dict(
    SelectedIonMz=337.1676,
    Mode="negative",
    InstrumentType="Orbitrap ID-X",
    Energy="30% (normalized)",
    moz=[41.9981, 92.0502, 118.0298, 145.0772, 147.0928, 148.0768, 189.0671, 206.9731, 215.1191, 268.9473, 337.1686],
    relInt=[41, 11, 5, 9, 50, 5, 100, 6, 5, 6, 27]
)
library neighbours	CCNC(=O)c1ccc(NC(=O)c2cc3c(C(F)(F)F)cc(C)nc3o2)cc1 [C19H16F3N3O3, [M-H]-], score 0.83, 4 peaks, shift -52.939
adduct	[M-H]-
formula	C19H22N4O2
smiles	CCNC(=O)c1ccc(NC(=O)N2CCCC2c2cccnc2)cc1
